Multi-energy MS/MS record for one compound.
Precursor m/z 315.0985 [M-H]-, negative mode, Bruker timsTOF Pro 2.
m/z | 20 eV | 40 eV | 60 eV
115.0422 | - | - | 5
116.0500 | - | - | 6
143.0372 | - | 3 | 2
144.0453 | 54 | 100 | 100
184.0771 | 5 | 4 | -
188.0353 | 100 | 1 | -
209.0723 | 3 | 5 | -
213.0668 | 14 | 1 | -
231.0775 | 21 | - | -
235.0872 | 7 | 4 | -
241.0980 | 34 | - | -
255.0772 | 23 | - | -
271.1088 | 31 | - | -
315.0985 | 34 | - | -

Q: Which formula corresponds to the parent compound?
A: C16H16N2O5
Q: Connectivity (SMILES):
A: O=C(O)CC1CN(C(=O)c2cc3ccccc3c(=O)[nH]2)CCO1
Q: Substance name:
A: 2-[4-(1-oxo-1,2-dihydroisoquinoline-3-carbonyl)morpholin-2-yl]acetic acid
